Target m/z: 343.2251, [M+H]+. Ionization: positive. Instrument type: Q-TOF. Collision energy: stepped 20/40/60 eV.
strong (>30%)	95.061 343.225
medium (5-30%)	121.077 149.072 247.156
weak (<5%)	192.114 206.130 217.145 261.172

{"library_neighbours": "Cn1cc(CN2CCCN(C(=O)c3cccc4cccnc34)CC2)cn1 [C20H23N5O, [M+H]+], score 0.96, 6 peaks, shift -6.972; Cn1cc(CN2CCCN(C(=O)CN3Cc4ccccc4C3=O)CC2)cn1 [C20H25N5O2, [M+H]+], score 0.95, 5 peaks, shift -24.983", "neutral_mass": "342.2168", "formula": "C18H26N6O", "groups": "amide, tertiary amine, pyridine, pyrazole", "smiles": "CN(C)c1ccc(C(=O)N2CCCN(Cc3cnn(C)c3)CC2)nc1", "name": "N,N-dimethyl-6-{4-[(1-methyl-1H-pyrazol-4-yl)methyl]-1,4-diazepane-1-carbonyl}pyridin-3-amine"}
